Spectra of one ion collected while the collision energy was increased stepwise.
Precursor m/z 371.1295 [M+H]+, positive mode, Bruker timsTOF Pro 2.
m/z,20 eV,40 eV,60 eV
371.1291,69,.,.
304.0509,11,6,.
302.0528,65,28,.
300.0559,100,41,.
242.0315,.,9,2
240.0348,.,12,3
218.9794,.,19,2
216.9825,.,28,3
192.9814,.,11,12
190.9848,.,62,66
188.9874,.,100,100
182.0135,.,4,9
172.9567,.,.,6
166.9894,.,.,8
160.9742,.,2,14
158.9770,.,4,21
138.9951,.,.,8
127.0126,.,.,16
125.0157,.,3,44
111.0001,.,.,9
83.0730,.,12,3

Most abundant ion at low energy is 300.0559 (C14H16Cl2NO2+); at high energy it is 188.9874 (C8H7Cl2O+).
MolecularFormula: C18H24Cl2N2O2. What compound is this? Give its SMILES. COC(=O)C(c1cccc(Cl)c1Cl)N1CCCC(N2CCCC2)C1. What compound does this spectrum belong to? methyl 2-(2,3-dichlorophenyl)-2-[3-(pyrrolidin-1-yl)piperidin-1-yl]acetate.
